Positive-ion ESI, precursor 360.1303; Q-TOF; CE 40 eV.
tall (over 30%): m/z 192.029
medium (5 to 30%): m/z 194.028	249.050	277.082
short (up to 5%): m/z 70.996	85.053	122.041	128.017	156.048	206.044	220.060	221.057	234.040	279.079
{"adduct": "[M+H]+", "formula": "C17H18FN5OS", "rdbe": "11", "smiles": "Cn1ncnc1C1COCCN1Cc1csc(-c2ccccc2F)n1", "name": "4-{[2-(2-fluorophenyl)-1,3-thiazol-4-yl]methyl}-3-(1-methyl-1H-1,2,4-triazol-5-yl)morpholine"}
